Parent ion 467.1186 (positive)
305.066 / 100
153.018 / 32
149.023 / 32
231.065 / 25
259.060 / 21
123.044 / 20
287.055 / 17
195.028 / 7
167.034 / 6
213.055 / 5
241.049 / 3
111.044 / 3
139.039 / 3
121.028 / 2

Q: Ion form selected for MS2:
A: [M+H]+
Q: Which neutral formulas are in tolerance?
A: C21H22O12 (+0.4 ppm), C26H16ClFN6 (+0.9 ppm), C16H32Cl2N2O5S2 (-3.5 ppm), C14H18F4N10S2 (+4.2 ppm); 198 CHNOPSFCl formulas within 5 ppm
Q: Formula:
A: C21H22O12
Q: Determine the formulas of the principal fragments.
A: 305.066 C15H13O7+, 259.060 C14H11O5+, 231.065 C13H11O4+, 153.018 C7H5O4+, 149.023 C8H5O3+
Q: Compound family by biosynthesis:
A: Shikimates and Phenylpropanoids; Flavonoids
Q: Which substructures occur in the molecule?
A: ketone; phenol; alcohol; glycoside; benzene ring
Q: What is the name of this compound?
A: Taxifolin 7-glucoside
Q: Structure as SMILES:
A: O=C1c2c(O)cc(OC3OC(CO)C(O)C(O)C3O)cc2OC(c2ccc(O)c(O)c2)C1O
Q: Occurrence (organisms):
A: Rhododendron prunifolium, Rhododendron bakeri
Q: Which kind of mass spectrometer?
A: Orbitrap ID-X
Q: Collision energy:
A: stepped or merged NCE 15/20/60
